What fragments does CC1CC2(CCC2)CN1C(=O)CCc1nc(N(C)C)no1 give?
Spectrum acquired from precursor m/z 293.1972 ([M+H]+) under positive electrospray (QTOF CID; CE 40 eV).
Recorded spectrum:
strong (>30%): 208.134 109.101 [C8H13+] 100.040 67.054 [C5H7+]
medium (5-30%): 180.139 [C11H18NO+] 126.128 [C8H16N+] 98.060 [C5H8NO+] 81.070 [C6H9+] 72.044 [C3H6NO+]
weak (<5%): 168.077 [C7H10N3O2+] 125.035 [C5H5N2O2+] 107.086 [C8H11+] 84.044 [C4H6NO+]
CCS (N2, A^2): 171.9
